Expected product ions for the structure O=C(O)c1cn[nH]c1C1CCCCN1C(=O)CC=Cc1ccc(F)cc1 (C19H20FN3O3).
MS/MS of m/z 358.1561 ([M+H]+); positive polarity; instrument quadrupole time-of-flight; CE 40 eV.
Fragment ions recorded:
>30%: [135.0607 161.0720 178.0981 196.1089]
5-30%: [84.0811 115.0551 133.0761 179.0822]
